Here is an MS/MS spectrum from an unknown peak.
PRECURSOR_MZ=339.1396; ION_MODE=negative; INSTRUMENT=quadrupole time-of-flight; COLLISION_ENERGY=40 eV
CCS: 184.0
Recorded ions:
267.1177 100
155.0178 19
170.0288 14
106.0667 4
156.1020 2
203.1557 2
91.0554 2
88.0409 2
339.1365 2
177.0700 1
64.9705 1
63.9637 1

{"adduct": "[M-H]-", "precursor_ion": "C16H23N2O4S-", "formula": "C16H24N2O4S", "rdbe": "6", "smiles": "O=S(=O)(NCC1CCCN(C(=O)COC)C1)c1ccc(C)cc1", "name": "N-{[1-(2-methoxyacetyl)piperidin-3-yl]methyl}-4-methylbenzene-1-sulfonamide"}
